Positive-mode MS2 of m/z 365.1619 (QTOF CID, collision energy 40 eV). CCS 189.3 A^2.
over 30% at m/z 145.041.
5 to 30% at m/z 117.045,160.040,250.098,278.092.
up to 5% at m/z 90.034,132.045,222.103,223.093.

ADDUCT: [M+H]+
NEUTRAL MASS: 364.1535
PRECURSOR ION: C20H21N4O3+
NEUTRAL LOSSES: C4H9NO (morpholine) to 278.092
FORMULA: C20H20N4O3
RDBE: 13
SMILES: Cc1ccc(NC(=O)c2ncc3ccccn23)cc1C(=O)N1CCOCC1
